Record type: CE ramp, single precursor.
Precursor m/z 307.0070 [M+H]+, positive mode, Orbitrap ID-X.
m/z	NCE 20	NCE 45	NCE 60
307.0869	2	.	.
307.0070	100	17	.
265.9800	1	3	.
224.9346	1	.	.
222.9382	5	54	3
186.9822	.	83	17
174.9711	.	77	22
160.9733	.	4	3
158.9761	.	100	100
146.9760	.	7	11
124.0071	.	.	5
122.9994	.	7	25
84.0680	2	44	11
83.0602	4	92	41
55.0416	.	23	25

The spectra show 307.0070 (C11H13Cl2N2O2S+) as the strongest signal at low energy, with 158.9761 (C7H5Cl2+) taking its place at high energy.
1. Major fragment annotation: 222.9382 C7H5Cl2O2S+, 158.9761 C7H5Cl2+, 146.9760 C6H5Cl2+, 122.9994 C7H4Cl+, 84.0680 C4H8N2+, 83.0602 C4H7N2+, 55.0416 C3H5N+
2. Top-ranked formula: C11H12Cl2N2O2S
3. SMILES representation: C1(C)=NCCN1S(=O)(=O)c1cc(C)c(Cl)cc1Cl
